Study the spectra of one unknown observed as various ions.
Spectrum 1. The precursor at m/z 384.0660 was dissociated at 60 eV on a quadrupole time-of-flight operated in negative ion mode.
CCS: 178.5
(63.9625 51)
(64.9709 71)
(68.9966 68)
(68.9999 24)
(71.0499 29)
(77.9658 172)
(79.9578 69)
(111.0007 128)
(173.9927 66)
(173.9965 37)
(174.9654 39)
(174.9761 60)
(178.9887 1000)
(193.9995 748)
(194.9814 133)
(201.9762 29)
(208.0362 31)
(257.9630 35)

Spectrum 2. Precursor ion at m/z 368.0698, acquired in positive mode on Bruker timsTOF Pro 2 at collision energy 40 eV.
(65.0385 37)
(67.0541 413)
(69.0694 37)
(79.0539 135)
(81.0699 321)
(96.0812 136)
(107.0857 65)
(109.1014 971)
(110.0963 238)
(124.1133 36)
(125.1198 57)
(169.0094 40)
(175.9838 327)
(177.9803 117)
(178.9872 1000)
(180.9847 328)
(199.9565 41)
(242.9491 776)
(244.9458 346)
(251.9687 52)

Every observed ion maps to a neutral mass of 385.0733 from 384.0660 as [M-H]-; 385.0731 from 368.0698 as [M+H-H2O]+.
{"formula": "C15H19ClF3NO3S", "fragments": "from the [M+H-H2O]+ precursor, 242.9491 C7H3ClF3O2S+; 178.9872 C7H3ClF3+; 109.1014 C8H13+; 81.0699 C6H9+; 67.0541 C5H7+", "smiles": "CC(C)C(O)C1(CNS(=O)(=O)c2ccc(Cl)cc2C(F)(F)F)CC1"}
